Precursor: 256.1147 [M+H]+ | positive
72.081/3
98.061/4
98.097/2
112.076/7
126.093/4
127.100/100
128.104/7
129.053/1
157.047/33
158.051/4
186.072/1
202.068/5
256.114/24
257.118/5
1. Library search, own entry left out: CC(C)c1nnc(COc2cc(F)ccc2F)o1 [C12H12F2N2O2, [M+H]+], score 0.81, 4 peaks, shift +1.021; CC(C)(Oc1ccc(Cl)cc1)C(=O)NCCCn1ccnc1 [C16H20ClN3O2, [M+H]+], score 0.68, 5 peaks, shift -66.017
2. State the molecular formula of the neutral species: C13H15F2NO2
3. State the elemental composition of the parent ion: C13H16F2NO2+
4. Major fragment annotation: 202.068 C9H10F2NO2+, 157.047 C8H7F2O+, 127.100 C7H13NO+, 126.093 C7H12NO+, 112.076 C6H10NO+, 98.061 C5H8NO+, 72.081 C4H10N+
5. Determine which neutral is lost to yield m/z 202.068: C4H6
6. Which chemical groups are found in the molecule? amide; benzene ring; aryl fluoride
7. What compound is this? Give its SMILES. CC(Oc1ccc(F)c(F)c1)C(=O)NCC1CC1
8. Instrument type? Bruker timsTOF Pro 2
9. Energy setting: 20 eV
10. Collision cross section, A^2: 157.3
